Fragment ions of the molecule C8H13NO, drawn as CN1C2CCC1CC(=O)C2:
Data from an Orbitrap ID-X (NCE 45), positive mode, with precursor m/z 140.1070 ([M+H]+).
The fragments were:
|peak_mz|Height|
|:---|:---|
|98.0962|100|
|140.1070|38|
|82.0649|27|
|57.0572|12|
|67.0541|7|
|42.0338|7|
|69.0697|3|
|81.0696|3|
|43.0178|3|
|44.0494|3|
|55.0541|3|
|83.0728|3|
